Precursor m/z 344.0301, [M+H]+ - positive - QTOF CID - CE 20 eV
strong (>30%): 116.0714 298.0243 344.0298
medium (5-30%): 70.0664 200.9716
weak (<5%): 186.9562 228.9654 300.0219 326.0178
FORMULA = C14H15BrFNO3
PRECURSOR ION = C14H16BrFNO3+
SMILES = O=C(O)C1CCCN1C(=O)CCc1ccc(Br)cc1F
